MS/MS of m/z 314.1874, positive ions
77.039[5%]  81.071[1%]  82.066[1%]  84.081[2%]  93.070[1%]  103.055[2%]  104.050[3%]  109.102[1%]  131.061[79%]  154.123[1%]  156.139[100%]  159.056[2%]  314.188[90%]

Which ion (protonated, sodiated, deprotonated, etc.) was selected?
[M+H]+
So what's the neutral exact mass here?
313.1790
Candidate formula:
C18H23N3O2
Best-matching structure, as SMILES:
O=C(Cc1ccc2[nH]ncc2c1)N1CCC(C2CCOC2)CC1
Instrument:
Bruker timsTOF Pro 2
Collision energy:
stepped 20/40/60 eV
CCS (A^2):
183.4
